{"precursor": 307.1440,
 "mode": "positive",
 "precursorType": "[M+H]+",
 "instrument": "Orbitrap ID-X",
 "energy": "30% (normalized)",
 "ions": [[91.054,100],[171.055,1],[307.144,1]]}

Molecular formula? C19H18N2O2
MS2 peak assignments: 91.054 C7H7+
Key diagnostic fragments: 91.054 = benzyl/tropylium
Sum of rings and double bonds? 12
Proposed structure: c1(C(=O)OCC)cn(Cc2ccccc2)nc1-c1ccccc1
